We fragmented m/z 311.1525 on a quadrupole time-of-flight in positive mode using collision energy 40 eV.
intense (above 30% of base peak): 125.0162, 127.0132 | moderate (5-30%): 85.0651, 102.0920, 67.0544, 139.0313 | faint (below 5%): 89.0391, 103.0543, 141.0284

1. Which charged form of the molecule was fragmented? [M+H]+
2. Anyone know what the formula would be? C16H23ClN2O2
3. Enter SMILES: CC(C)C(NC(=O)NC1CCOCC1)c1ccccc1Cl
